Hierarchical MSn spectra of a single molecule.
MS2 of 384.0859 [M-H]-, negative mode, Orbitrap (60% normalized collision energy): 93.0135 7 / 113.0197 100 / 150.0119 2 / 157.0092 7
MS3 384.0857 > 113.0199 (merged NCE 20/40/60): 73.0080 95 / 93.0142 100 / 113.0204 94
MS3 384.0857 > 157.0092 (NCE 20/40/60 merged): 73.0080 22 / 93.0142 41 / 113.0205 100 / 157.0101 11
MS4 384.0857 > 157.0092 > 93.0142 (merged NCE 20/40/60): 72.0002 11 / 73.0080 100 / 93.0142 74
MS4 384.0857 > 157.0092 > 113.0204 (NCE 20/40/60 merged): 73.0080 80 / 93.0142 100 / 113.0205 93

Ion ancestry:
C18H14F4NO4- -(C12H11F2NO4)-> C6H3F2-
C18H14F4NO4- -(C8H12F3NO3)-> C10H2FO- -(C4O)-> C6H2F-
formula	C18H15F4NO4
smiles	O=C(NCCOCCOC(=O)c1ccc(F)c(F)c1)c1ccc(F)c(F)c1
